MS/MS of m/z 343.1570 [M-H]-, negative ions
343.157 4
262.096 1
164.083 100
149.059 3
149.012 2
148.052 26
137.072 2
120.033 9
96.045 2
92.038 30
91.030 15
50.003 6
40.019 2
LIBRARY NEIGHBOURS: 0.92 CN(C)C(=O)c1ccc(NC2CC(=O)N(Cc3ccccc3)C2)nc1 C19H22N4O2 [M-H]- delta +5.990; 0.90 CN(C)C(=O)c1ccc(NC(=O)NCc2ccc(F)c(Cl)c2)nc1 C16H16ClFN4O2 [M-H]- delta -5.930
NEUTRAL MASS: 344.1649
FORMULA: C18H21FN4O2
FRAGMENTS: 164.083 C8H10N3O-, 148.052 C7H6N3O-, 120.033 C6H4N2O-, 92.038 C5H4N2-, 91.030 C5H3N2-, 50.003 C3N-
RDBE: 10
GROUPS: amide, urea, benzene ring, pyridine, aryl fluoride
SMILES: N(C)(C)C(=O)c1ccc(NC(=O)NC(C)c2ccc(F)cc2C)nc1
INSTRUMENT: Orbitrap ID-X, MSn scans merged into one pseudo-MS2
COLLISION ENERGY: merged NCE 15/20/40/60
